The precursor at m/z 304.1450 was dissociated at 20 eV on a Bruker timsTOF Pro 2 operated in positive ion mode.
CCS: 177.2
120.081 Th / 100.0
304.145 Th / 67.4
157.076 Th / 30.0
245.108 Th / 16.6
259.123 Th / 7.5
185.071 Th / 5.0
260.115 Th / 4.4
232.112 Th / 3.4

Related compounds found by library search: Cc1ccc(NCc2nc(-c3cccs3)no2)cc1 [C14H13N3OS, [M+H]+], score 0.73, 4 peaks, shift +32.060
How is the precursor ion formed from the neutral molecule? [M+H-CH3OH]+
Formula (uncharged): C20H21N3O2
Identify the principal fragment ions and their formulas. 185.071 C11H9N2O+; 157.076 C10H9N2+; 120.081 C8H10N+
Unsaturation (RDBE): 12
Detected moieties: amide; methoxy; benzene ring; pyrazole
Structure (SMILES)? COCc1ccccc1CNC(=O)Cc1cnn(-c2ccccc2)c1
